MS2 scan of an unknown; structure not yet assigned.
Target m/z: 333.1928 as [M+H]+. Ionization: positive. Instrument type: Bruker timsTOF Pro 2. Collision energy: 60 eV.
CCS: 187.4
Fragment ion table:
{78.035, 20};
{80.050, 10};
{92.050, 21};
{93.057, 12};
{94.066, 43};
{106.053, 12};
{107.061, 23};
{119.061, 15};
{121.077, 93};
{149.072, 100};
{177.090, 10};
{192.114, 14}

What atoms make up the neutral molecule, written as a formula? C17H24N4O3
Give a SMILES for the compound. C1(NC(=O)c2cnccc2N(C)C)CCN(C2CCOCC2)C1=O
